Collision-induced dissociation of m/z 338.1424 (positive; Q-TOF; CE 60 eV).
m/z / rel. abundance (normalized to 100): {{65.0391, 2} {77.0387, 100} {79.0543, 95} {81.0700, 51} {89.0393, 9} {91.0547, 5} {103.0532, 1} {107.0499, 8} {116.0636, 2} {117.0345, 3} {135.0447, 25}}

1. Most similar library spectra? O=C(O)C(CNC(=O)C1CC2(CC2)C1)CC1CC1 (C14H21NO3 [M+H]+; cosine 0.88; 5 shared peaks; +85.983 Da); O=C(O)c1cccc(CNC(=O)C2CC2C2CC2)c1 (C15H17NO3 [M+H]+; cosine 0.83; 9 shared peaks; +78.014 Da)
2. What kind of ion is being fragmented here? [M+H]+
3. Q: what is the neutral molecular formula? C17H23NO4S
4. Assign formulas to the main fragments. 135.0447 C8H7O2+; 89.0393 C7H5+; 81.0700 C6H9+; 79.0543 C6H7+; 77.0387 C6H5+
5. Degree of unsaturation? 7
6. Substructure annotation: ester, sulfonamide, benzene ring
7. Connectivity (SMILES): Cc1ccc(S(=O)(=O)NCC2C=CCC2)cc1C(=O)OC(C)C
